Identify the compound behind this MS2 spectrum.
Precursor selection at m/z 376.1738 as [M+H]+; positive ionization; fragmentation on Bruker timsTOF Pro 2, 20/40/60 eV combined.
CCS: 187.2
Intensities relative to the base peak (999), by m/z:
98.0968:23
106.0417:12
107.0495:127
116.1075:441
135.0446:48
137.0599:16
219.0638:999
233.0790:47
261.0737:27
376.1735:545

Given [M+H]+, one obtains M = 376.1738 - 1.0073 = 375.1665 Da.
74 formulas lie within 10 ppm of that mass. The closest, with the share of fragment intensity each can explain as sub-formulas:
C18H24F3NO4 +2.1 ppm, 100%
C16H21N7O4 +2.7 ppm, 100%
C20H25NO6 -4.4 ppm, 100%
Although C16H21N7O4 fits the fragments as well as C18H24F3NO4 does, the formula is C18H24F3NO4 (+2.1 ppm, RDBE 6).
Explained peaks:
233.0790 C11H12F3O2+, loss of C7H13NO2
219.0638 C10H10F3O2+, loss of C8H15NO2
116.1075 C6H14NO+, loss of C12H11F3O3
107.0495 C7H7O+, loss of C11H18F3NO3; hydroxybenzyl
For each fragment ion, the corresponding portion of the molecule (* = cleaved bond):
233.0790 *CCc1ccc(OCC(F)(F)F)c(OC)c1
219.0638 *Cc1ccc(OCC(F)(F)F)c(OC)c1
116.1075 *N1CC(C)OCC1C
107.0495 *c1ccc(*)c(OC)c1
Match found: C18H24F3NO4 / COc1cc(CCC(=O)N2CC(C)OCC2C)ccc1OCC(F)(F)F
